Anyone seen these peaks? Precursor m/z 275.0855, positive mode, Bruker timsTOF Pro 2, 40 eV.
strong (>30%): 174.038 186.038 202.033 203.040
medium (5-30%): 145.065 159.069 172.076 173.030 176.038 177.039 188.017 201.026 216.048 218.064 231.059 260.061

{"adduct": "[M+H]+", "formula": "C14H14N2O2S", "smiles": "CNC(=O)c1cnc(C=Cc2ccc(OC)cc2)s1"}
